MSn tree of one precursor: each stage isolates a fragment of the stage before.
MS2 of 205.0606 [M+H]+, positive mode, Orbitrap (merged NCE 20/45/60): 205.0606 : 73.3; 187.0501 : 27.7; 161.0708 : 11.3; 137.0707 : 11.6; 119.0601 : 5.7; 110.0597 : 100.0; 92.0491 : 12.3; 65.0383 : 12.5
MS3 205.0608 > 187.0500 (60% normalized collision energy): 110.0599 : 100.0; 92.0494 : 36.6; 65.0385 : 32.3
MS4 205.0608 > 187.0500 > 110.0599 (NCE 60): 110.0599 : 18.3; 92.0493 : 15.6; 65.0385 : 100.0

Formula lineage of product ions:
C10H9N2O3+ -(H2O)-> C10H7N2O2+
{"formula": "C10H8N2O3", "smiles": "Cc1cccn2c(=O)c(C(=O)O)cnc12", "name": "9-METHYL-4-OXO-4H-PYRIDO[1,2-A]PYRIMIDINE-3-CARBOXYLIC ACID"}
